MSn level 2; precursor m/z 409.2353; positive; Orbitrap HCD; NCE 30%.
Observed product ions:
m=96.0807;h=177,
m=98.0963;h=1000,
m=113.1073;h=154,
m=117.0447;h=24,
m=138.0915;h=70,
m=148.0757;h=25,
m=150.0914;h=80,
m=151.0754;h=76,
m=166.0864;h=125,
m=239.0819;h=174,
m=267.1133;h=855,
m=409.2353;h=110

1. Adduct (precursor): [M+H]+
2. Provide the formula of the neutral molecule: C22H28N6O2
3. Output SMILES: CCOc1cc(CNCC2CCNCC2)ccc1Oc1nnnn1-c1ccccc1
